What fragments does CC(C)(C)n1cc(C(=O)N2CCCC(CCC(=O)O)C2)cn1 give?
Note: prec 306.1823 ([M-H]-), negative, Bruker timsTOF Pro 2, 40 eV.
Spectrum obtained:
masses = [123.0932,149.0719,156.1027,176.0823,179.1187,204.1142,206.1293,235.1807,250.1207,262.1921,306.1821]
heights = [20,23,26,2,61,8,100,28,3,6,21]
CCS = 175.9
